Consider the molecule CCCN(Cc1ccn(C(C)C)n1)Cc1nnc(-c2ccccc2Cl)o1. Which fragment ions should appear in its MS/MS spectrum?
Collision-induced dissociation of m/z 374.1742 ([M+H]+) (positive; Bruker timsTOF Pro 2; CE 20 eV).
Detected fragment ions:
  Peak m/z  Rel. Int.
  123.0921         31
  194.1657        100
  303.1011          7
  374.1747          7
CCS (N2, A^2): 191.4
